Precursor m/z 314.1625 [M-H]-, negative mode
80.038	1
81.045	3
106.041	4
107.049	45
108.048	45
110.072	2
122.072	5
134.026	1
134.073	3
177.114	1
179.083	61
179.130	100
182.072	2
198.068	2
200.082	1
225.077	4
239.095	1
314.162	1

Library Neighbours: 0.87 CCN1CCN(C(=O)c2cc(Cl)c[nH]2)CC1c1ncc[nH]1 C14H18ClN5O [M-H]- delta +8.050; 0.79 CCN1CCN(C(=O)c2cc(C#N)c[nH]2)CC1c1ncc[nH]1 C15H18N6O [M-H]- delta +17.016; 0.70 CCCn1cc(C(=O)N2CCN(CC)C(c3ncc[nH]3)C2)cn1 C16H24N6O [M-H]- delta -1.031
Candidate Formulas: C16H21N5O2 (+0.8 ppm), C11H22ClN9 (+3.5 ppm), C15H26ClN3O2 (-5.0 ppm), C9H26FN7S2 (+7.2 ppm), C11H27FN3O4P (-8.1 ppm); 24 CHNOPSFCl formulas within 10 ppm
Formula: C16H21N5O2
Name: 3-[4-ethyl-3-(1H-imidazol-2-yl)piperazine-1-carbonyl]-6-methyl-1,2-dihydropyridin-2-one
Smiles: CCN1CCN(C(=O)c2ccc(C)[nH]c2=O)CC1c1ncc[nH]1
Instrument: Bruker timsTOF Pro 2
Collision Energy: 40 eV
Ccs: 174.9
